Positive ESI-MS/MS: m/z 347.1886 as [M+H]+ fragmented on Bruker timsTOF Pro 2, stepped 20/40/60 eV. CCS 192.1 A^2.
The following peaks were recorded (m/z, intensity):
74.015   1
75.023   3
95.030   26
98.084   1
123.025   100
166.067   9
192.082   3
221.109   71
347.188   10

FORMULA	C18H23FN4O2
NAME	1-[(5-tert-butyl-1,2,4-oxadiazol-3-yl)methyl]-4-(4-fluorobenzoyl)piperazine
SMILES	CC(C)(C)c1nc(CN2CCN(C(=O)c3ccc(F)cc3)CC2)no1
